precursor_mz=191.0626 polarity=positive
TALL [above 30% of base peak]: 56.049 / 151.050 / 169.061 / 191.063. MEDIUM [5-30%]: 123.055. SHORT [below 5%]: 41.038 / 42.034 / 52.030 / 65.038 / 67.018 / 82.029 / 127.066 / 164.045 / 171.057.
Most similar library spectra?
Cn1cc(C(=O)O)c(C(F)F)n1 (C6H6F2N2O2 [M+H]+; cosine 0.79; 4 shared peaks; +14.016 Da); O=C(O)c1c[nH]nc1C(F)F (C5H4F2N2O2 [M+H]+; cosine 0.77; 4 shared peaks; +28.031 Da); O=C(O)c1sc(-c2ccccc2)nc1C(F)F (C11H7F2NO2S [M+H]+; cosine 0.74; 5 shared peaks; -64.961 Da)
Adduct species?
[M+H]+
Formula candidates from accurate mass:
C7H8F2N2O2 (-0.3 ppm), C12H11Cl (+2.1 ppm), C8H12FO2P (-3.0 ppm); 4 CHNOPSFCl formulas within 5 ppm
Suggest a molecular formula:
C7H8F2N2O2
Label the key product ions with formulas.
151.050 C7H7N2O2+; 123.055 C6H7N2O+
Resolved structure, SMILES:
Cc1c(C(=O)O)c(C(F)F)nn1C
Which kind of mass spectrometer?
Orbitrap ID-X
Which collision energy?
stepped or merged NCE 20/30/60
